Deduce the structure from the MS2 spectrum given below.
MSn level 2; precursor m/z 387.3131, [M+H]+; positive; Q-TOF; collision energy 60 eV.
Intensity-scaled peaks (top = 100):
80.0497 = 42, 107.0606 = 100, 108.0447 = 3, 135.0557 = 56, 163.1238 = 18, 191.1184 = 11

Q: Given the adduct [M+H]+, what is the neutral mass? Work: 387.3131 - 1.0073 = 386.3058 Da.
Searched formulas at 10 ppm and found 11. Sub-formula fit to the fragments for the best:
C20H39FN4O2 +0.3 ppm, 18%
C23H38N4O +3.3 ppm, 100%
C16H35FN10 +7.3 ppm, 70%
The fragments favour C23H38N4O (+3.3 ppm; RDBE 7).
Which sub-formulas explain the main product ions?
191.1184 C11H15N2O+, loss of C12H24N2
163.1238 C10H15N2+, loss of C13H24N2O
135.0557 C7H7N2O+, loss of C16H32N2
108.0447 C6H6NO+, loss of C17H33N3
107.0606 C6H7N2+, loss of C17H32N2O
80.0497 C5H6N+, loss of C18H33N3O
Proposed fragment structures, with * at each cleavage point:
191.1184 *C(=O)c1cnn(CC(C)C)c1C1CC1
163.1238 *c1cnn(CC(C)C)c1C1CC1
135.0557 *C(=O)c1cnn(*)c1C1CC1
108.0447 *C(=O)N1CCC(*)CC1
Confirmed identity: 1-[5-cyclopropyl-1-(2-methylpropyl)-1H-pyrazole-4-carbonyl]-4-[3-(pyrrolidin-1-yl)propyl]piperidine, C23H38N4O, CC(C)Cn1ncc(C(=O)N2CCC(CCCN3CCCC3)CC2)c1C1CC1
